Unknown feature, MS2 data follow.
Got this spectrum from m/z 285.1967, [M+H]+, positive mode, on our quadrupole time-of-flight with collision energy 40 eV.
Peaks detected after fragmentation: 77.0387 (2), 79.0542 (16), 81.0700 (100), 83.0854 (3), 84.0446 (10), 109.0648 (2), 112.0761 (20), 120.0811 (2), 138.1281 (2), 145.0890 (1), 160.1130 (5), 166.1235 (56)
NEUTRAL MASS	284.1889
PRECURSOR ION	C18H25N2O+
FRAGMENTS	166.1235 C10H16NO+; 160.1130 C11H14N+; 112.0761 C6H10NO+; 84.0446 C4H6NO+; 81.0700 C6H9+; 79.0542 C6H7+
DIAGNOSTIC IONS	77.0387 = phenyl
FORMULA	C18H24N2O
RDBE	8
GROUPS	amide; aniline nitrogen; benzene ring
SMILES	c1ccc2c(c1)CCN2C(C)CNC(=O)C1CC=CCC1
